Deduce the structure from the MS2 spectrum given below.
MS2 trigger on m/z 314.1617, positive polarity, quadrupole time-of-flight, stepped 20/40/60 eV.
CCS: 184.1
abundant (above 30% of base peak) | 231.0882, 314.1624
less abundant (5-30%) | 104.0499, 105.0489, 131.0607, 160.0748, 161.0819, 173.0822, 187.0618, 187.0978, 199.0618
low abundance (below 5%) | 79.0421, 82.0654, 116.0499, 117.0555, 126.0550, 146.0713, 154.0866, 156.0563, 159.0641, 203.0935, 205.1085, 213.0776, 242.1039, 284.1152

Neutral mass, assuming [M+H]+: 314.1617 - 1.0073 = 313.1544 Da.
28 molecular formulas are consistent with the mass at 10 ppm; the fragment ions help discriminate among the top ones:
C16H19N5O2 +1.8 ppm, 65%
C12H24FNO7 +2.4 ppm, 33%
C16H27NOS2 +3.2 ppm, 41%
C11H20ClN9 +4.5 ppm, 52%
C11H17F2N9 -9.8 ppm, 43%
Final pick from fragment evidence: C16H19N5O2, at +1.8 ppm, RDBE 10.
Candidate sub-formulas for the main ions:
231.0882 C11H11N4O2+, loss of C5H9N
199.0618 C10H7N4O+, loss of C6H13NO
187.0978 C10H11N4+, loss of C6H9NO2
187.0618 C9H7N4O+, loss of C7H13NO
173.0822 C9H9N4+, loss of C7H11NO2
161.0819 C8H9N4+, loss of C8H11NO2
Substructure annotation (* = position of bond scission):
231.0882 *C(=O)Nc1cc(-c2cccnc2)nn1CCO
199.0618 *Cn1nc(-c2cccnc2)cc1NC(*)=O
187.0978 *CCn1nc(-c2cccnc2)cc1N*
187.0618 *C(=O)Nc1cc(-c2cccnc2)nn1*
Best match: CCC(C)(C#N)C(=O)Nc1cc(-c2cccnc2)nn1CCO [C16H19N5O2]
